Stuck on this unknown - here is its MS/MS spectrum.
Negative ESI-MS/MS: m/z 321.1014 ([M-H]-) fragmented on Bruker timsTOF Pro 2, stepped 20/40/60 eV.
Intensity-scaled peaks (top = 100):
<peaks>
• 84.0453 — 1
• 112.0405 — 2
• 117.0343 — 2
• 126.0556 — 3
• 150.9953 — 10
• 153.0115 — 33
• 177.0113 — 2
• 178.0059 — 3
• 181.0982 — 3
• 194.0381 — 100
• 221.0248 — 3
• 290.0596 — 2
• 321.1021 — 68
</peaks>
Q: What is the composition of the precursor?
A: C16H18ClN2O3-
Q: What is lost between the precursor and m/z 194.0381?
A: C6H9NO2
Q: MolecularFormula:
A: C16H19ClN2O3
Q: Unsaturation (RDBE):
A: 8
Q: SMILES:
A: Clc1ccc2oc(C(C)NC(=O)CCCC(=O)NC)cc2c1
